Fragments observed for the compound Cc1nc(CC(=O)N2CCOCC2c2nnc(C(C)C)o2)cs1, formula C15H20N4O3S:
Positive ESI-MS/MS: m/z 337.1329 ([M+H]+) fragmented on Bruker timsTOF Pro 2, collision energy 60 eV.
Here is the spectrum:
+++ (30-100%)	112.022 [C5H6NS+] / 86.060 [C4H8NO+] / 70.995
++ (5-30%)	113.072 [C5H9N2O+] / 140.017 [C6H6NOS+]
+ (0-5%)	114.018 / 124.022 [C6H6NS+] / 72.990
CCS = 176.6
